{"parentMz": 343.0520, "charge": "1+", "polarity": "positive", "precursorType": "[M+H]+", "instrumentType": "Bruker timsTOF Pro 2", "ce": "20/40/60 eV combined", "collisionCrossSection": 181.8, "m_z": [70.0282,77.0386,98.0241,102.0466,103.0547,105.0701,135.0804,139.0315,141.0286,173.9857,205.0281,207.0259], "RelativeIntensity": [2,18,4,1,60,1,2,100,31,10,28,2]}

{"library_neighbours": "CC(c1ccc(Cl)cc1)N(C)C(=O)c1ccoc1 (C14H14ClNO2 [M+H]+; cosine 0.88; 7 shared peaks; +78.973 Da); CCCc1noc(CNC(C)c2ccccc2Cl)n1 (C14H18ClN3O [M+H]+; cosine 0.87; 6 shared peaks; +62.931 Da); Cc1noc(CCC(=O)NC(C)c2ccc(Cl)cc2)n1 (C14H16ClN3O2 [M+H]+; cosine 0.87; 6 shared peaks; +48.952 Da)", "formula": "C14H15ClN2O4S", "precursor_ion": "C14H16ClN2O4S+", "fragments": "173.9857 C5H4NO4S+; 139.0315 C8H8Cl+; 103.0547 C8H7+; 77.0386 C6H5+", "diagnostic_ions": "77.0386 = phenyl", "groups": "amide, sulfonamide, benzene ring, furan, aryl chloride", "smiles": "o1c(C(=O)NC(C)c2ccc(Cl)cc2)ccc1S(=O)(=O)NC"}
